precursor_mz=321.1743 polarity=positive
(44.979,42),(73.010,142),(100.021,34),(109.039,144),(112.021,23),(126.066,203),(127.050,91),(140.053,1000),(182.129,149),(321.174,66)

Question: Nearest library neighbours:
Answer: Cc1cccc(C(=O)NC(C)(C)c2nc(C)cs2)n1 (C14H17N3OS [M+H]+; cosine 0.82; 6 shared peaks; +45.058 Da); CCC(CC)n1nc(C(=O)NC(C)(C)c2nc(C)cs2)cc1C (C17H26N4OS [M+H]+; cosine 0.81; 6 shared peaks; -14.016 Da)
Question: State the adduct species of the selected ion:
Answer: [M+H]+
Question: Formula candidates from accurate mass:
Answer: C16H24N4OS (-0.2 ppm), C10H23F3N4O4 (-0.4 ppm), C13H25FN4O2S (-3.8 ppm), C11H24F4N4S (+3.9 ppm); 13 CHNOPSFCl formulas within 5 ppm
Question: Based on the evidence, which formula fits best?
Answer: C16H24N4OS
Question: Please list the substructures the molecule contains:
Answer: amide, pyrazole, thiazole
Question: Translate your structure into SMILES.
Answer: CC(C)(C)n1nc(C(=O)NC(C)(C)c2nc(C)cs2)cc1C
Question: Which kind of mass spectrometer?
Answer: Orbitrap ID-X
Question: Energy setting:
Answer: merged NCE 15/20/30/60
